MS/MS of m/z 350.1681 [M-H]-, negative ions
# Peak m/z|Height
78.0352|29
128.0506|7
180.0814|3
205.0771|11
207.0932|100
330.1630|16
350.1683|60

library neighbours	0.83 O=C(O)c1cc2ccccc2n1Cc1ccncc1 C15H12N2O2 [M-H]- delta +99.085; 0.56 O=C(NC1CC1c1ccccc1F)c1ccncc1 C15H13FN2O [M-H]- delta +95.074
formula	C21H22FN3O
neutral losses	FH (hydrogen fluoride) to 330.1630
smiles	O=C(NCCC1(F)CCC1)c1cc2ccccc2n1Cc1ccncc1
instrument	Bruker timsTOF Pro 2
collision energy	stepped 20/40/60 eV
ccs	188.3
